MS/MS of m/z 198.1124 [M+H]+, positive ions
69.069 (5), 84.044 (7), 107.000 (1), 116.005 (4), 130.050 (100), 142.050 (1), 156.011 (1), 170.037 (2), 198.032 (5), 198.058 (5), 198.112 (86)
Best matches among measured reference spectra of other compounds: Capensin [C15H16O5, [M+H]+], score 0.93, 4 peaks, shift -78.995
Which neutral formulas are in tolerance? C10H15NO3 (-0.4 ppm), C8H17F2NS (+0.7 ppm), C5H16ClN5O (+4.0 ppm)
Composition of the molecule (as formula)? C10H15NO3
What's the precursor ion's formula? C10H16NO3+
Resolved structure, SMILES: O=C(O)C1CC(=O)N(C2CCCC2)C1
Structure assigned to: 1-cyclopentyl-5-oxopyrrolidine-3-carboxylic acid
Instrument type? Orbitrap ID-X
Collision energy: 20% (normalized)
